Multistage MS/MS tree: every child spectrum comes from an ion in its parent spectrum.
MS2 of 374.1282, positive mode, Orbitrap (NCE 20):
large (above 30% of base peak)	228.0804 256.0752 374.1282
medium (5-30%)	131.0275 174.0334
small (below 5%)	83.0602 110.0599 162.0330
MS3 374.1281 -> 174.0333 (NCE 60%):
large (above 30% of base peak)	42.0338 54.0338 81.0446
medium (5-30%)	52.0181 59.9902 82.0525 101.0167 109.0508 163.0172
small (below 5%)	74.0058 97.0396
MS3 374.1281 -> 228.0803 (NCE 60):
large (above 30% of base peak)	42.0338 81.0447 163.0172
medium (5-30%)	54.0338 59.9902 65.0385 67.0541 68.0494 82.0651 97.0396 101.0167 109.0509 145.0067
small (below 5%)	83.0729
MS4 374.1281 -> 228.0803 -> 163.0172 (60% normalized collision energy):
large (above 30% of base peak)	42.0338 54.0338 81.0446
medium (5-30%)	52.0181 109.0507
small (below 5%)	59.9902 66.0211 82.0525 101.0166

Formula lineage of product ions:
C17H20N5O3S+ -(C12H12N2O)-> C5H8N3O2S+
C17H20N5O3S+ -(C8H6N2O)-> C9H14N3O2S+
- Precursor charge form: [M+H]+
- MolecularFormula: C17H19N5O3S
- Compound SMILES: Cn1cnc(S(=O)(=O)N2CCC(C(=O)Nc3cccc(C#N)c3)CC2)c1
